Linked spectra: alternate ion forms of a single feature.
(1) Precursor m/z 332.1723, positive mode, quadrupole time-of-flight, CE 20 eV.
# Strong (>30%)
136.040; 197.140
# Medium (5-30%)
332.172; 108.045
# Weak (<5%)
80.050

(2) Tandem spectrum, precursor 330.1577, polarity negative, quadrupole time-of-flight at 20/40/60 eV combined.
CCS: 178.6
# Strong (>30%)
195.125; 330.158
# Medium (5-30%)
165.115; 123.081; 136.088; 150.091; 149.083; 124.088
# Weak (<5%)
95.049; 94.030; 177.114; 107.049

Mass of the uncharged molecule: 331.1650 from 332.1723 as [M+H]+, 331.1650 from 330.1577 as [M-H]-.
{"formula": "C16H21N5O3", "fragments": "from the [M-H]- precursor, 195.125 C9H15N4O-; 165.115 C8H13N4-; 149.083 C7H9N4-; 136.088 C7H10N3-; 124.088 C6H10N3-", "smiles": "CCCc1n[nH]c(C2CN(C(=O)Cn3ccccc3=O)CCO2)n1"}
